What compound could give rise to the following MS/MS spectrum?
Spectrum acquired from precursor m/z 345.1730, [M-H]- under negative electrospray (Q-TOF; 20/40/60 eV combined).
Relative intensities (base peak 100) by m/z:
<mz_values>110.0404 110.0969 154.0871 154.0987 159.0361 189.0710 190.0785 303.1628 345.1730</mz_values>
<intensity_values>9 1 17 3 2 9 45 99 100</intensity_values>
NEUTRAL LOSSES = C2H2O (ketene) to 303.1628
FORMULA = C18H23FN4O2
SMILES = CC(=O)NC(CC(C)C)C(=O)Nc1cc(C)n(-c2cccc(F)c2)n1
